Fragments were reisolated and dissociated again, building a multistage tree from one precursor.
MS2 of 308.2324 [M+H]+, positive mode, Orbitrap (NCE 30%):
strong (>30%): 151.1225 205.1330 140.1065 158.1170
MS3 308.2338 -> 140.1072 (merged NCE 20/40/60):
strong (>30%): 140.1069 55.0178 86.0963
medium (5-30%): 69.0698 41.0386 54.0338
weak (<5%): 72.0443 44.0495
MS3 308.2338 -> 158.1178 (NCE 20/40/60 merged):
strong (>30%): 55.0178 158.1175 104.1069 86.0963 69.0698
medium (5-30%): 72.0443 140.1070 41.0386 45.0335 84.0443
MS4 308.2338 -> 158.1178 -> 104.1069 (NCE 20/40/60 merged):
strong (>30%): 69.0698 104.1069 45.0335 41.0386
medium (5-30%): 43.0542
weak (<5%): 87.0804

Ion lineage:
C17H30N3O2+ -(C9H16N2O)-> C8H14NO+
C17H30N3O2+ -(C9H14N2)-> C8H16NO2+ -(C3H2O)-> C5H14NO+
formula: C17H29N3O2
smiles: OCC(NC(=O)CCn1nc(C)c(CC(=C)C)c1C)C(C)C
